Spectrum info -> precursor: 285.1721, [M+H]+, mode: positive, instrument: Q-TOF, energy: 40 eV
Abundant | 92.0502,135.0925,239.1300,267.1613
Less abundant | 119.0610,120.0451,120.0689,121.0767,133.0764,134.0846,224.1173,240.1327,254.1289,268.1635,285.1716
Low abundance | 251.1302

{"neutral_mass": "284.1637", "precursor_ion": "C16H21N4O+", "fragments": "239.1300 C14H15N4+, 135.0925 C8H11N2+, 92.0502 C6H6N+", "formula": "C16H20N4O", "rdbe": "9", "groups": "amide, pyridine, imidazole", "name": "N-({5H,6H,7H,8H-imidazo[1,2-a]pyridin-7-yl}methyl)-N,3-dimethylpyridine-2-carboxamide", "smiles": "Cc1cccnc1C(=O)N(C)CC1CCn2ccnc2C1"}
